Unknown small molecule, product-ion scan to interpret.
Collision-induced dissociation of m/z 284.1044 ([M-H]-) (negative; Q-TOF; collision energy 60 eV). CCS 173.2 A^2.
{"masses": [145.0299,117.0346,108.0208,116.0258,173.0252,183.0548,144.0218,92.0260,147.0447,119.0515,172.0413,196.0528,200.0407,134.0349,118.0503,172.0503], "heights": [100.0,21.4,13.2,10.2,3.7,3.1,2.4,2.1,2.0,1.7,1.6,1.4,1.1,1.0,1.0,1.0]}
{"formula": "C15H15N3O3", "smiles": "CCOc1ccc2c(c1)C=C(C(=O)Nc1cn[nH]c1)CO2"}
